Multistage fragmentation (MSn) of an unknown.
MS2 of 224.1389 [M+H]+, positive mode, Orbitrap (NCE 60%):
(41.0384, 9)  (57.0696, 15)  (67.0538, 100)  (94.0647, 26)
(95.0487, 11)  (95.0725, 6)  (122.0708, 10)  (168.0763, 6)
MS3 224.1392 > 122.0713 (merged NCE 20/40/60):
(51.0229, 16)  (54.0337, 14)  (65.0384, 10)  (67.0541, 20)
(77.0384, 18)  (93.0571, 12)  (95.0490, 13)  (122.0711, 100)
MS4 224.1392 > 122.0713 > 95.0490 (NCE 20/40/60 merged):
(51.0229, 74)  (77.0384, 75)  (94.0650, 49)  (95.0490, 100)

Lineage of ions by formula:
C11H18N3O2+ -(C5H10O2)-> C6H8N3+
Chemical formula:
C11H17N3O2
Structure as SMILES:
CC(C)Cn1nnc2c1CC(C(=O)O)CC2
Name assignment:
1-(2-methylpropyl)-4,5,6,7-tetrahydro-1H-1,2,3-benzotriazole-6-carboxylic acid
